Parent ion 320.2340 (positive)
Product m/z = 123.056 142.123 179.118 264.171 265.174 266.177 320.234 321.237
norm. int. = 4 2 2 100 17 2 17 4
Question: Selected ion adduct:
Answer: [M+H]+
Question: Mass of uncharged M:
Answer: 319.2260
Question: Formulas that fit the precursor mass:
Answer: C11H29N9S (+0.2 ppm), C18H29N3O2 (+2.3 ppm), C16H34NO3P (-2.8 ppm), C15H33N3O2S (-8.2 ppm); 10 CHNOPSFCl formulas within 10 ppm
Question: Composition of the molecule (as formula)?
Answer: C18H29N3O2
Question: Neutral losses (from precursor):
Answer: C4H8 (butene) to 264.171
Question: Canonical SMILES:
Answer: Cc1nn(C(C)(C)C)c(C)c1C(=O)N1CCOC2CCCCC21
Question: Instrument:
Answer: Bruker timsTOF Pro 2
Question: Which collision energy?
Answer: 20 eV
Question: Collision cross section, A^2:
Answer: 182.1
